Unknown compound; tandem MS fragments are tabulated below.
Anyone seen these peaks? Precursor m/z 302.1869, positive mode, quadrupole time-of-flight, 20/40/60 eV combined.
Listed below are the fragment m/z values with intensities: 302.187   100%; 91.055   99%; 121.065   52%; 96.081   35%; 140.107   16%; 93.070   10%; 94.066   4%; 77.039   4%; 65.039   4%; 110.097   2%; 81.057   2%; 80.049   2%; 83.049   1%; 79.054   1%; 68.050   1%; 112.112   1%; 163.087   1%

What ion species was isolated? [M+H]+
Which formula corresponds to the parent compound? C17H23N3O2
Structure, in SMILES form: CN1CCC(Cc2nc(Cc3ccccc3OC)no2)CC1
Which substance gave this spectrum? 4-({3-[(2-methoxyphenyl)methyl]-1,2,4-oxadiazol-5-yl}methyl)-1-methylpiperidine
